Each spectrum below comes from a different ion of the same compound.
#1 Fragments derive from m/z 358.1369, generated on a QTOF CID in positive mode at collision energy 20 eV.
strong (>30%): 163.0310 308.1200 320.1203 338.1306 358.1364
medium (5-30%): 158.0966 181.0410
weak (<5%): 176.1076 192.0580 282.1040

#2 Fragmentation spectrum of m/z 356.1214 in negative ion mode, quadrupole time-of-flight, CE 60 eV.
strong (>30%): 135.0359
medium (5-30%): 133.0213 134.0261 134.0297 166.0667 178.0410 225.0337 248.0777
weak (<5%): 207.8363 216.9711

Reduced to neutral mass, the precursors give 357.1296 from 358.1369 as [M+H]+, 357.1287 from 356.1214 as [M-H]-.
Elemental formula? C19H17F2N3O2. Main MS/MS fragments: from the [M-H]- precursor, 248.0777 C13H10F2N2O-; 135.0359 C7H4FN2-. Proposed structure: c1nc2c(C(=O)N3CC(c4ccccc4)C(F)(CO)C3)cc(F)cc2[nH]1.
